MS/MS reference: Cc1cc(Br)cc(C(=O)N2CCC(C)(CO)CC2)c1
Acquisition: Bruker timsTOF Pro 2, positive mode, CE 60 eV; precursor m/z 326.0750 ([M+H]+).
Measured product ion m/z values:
msms = [(196.960, 0.23, "C8H6BrO+"), (168.965, 1.00, "C7H6Br+"), (90.047, 0.52, "C7H6+"), (89.039, 0.23, "C7H5+")]
CCS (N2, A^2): 171.3
